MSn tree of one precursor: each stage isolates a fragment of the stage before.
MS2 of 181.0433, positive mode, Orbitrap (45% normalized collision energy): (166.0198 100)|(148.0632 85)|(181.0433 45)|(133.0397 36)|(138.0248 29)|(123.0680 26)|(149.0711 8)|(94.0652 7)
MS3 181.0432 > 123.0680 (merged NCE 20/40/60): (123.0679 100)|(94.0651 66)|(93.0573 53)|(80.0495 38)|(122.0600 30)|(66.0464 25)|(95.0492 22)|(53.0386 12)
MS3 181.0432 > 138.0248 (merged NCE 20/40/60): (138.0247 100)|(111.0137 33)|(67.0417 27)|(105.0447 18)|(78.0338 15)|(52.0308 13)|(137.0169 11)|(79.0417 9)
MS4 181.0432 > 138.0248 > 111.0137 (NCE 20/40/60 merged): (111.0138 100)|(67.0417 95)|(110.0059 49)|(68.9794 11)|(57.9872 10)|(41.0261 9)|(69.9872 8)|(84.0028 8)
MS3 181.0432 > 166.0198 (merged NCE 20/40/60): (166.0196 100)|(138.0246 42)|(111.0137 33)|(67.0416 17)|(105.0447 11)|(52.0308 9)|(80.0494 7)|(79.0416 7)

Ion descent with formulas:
C8H9N2OS+ -(C2H3O)-> C6H6N2S+ -(CHN)-> C5H5NS+
C8H9N2OS+ -(CH3)-> C7H6N2OS+
ADDUCT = [M+H]+
FORMULA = C8H8N2OS
CLASS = Organoheterocyclic compounds > Benzimidazoles
SMILES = COc1ccc2[nH]c(=S)[nH]c2c1
